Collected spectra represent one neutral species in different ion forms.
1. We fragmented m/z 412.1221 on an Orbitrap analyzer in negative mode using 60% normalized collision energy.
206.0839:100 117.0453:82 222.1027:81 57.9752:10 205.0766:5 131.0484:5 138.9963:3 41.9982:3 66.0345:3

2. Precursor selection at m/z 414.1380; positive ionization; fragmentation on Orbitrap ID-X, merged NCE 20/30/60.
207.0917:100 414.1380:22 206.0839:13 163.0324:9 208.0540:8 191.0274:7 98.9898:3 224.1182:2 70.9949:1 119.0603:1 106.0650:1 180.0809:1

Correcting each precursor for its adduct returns 413.1294 from 412.1221 as [M-H]-; 413.1307 from 414.1380 as [M+H]+.
- Neutral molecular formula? C23H19N5OS
- Peak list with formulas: from the [M+H]+ precursor, 208.0540 C9H10N3OS+; 207.0917 C14H11N2+; 206.0839 C14H10N2+; 191.0274 C9H7N2OS+; 163.0324 C8H7N2S+
- What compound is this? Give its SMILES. O=C(Cc1csc(-n2cccc2)n1)NC(c1ccccc1)c1nc2ccccc2[nH]1
